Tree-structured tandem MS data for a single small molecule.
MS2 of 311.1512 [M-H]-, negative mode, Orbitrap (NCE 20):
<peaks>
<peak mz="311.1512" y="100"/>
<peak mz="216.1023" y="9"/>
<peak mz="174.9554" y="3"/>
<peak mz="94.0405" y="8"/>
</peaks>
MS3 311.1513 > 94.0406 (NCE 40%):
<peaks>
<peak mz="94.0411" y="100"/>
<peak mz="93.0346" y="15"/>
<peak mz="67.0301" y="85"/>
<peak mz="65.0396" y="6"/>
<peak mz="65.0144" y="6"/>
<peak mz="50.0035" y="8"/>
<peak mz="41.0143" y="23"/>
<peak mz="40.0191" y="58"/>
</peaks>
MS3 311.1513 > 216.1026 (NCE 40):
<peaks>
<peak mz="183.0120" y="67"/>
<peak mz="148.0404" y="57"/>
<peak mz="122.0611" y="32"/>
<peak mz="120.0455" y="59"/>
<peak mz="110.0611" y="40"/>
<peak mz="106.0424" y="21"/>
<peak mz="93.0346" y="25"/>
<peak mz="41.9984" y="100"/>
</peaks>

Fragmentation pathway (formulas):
C17H19N4O2- -(C13H15NO2)-> C4H4N3-
C17H19N4O2- -(C4H5N3)-> C13H14NO2-
{"formula": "C17H20N4O2", "smiles": "Oc1cccc(CNC(=O)C2CCN(c3cnccn3)CC2)c1"}
